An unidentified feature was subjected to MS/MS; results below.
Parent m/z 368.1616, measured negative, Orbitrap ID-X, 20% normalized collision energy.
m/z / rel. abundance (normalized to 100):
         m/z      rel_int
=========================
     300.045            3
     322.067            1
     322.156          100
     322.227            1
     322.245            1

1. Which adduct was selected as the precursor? [M+HCOO]-
2. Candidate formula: C19H21N3O2
3. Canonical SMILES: O=C(Nc1cccc(C(=O)NC2CCCCC2)c1)c1cccnc1
